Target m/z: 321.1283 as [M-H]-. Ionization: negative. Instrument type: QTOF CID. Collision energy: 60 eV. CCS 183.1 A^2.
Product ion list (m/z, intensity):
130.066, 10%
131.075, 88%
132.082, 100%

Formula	C16H22N2O3S
Smiles	CC(C)(C#N)c1ccc(NS(=O)(=O)CC2CCCCO2)cc1
